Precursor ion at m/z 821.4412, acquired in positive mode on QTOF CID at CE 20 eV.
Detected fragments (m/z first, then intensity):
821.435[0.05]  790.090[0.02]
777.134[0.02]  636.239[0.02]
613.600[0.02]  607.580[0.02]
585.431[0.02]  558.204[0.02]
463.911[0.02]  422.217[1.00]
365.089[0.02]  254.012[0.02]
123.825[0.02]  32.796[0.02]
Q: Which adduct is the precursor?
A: [2M+Na]+
Q: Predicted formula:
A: C21H29N5O3
Q: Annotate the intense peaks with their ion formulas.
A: 422.217 C21H29N5NaO3+
Q: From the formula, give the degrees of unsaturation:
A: 10
